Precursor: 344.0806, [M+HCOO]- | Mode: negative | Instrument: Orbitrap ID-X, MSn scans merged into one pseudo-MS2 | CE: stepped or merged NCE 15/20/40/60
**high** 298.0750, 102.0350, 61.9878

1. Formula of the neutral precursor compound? C16H14ClN3O
2. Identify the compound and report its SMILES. c1cc(CNc2ccc(Cl)cc2C(=O)NC)ccc1C#N
